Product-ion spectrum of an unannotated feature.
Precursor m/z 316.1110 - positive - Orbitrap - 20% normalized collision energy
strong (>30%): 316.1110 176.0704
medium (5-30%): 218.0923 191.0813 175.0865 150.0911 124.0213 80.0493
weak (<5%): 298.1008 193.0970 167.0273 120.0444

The [M+H]+ assignment implies a neutral mass of 316.1110 - 1.0073 = 315.1037 Da.
5 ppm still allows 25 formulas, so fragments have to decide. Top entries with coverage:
C16H17N3O2S -1.3 ppm, 100%
C13H15F2N3O4 +2.1 ppm, 81%
C13H18FN3O3S -5.0 ppm, 99%
Equal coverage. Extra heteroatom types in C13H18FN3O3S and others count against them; C16H17N3O2S stands (-1.3 ppm, RDBE 10).
Interpretation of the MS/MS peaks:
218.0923 C11H12N3O2+, loss of C5H6S
193.0970 C10H13N2O2+, loss of C6H5NS
191.0813 C10H11N2O2+, loss of C6H7NS
176.0704 C10H10NO2+, loss of C6H8N2S
175.0865 C10H11N2O+, loss of C6H7NOS
150.0911 C9H12NO+, loss of C7H6N2OS
124.0213 C6H6NS+, loss of C10H12N2O2
All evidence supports C16H17N3O2S with the connectivity CCC(=O)Nc1ccc(C(=O)NN=Cc2sccc2C)cc1.
